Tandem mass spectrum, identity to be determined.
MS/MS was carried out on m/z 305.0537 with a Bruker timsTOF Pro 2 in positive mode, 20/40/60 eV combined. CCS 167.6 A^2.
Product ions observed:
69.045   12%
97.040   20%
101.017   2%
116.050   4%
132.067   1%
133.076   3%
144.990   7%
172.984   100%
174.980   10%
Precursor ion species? [M+H]+
From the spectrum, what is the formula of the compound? C13H12N4OS2
Q: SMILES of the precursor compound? Cc1nnc(SCc2nc(-c3ccccc3C)no2)s1
